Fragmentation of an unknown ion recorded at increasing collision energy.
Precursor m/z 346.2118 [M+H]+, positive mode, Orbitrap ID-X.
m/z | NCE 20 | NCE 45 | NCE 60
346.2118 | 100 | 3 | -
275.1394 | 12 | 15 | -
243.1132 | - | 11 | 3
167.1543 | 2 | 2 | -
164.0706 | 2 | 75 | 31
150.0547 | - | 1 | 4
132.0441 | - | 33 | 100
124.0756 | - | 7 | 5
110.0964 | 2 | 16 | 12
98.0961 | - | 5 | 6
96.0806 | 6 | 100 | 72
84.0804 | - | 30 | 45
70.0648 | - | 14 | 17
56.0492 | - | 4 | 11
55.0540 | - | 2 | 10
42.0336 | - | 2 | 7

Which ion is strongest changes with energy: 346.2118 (C19H28N3O3+) at the low end, 132.0441 (C8H6NO+) at the high end.
Fragments	275.1394 C15H19N2O3+, 243.1132 C14H15N2O2+, 164.0706 C9H10NO2+, 132.0441 C8H6NO+, 110.0964 C7H12N+, 96.0806 C6H10N+, 84.0804 C5H10N+, 70.0648 C4H8N+
Formula	C19H27N3O3
Smiles	c1(NC(=O)CN2CCC(N3CCCC3)CC2)ccccc1C(=O)OC
Name	methyl 2-({[4-(1-pyrrolidinyl)-1-piperidinyl]acetyl}amino)benzoate
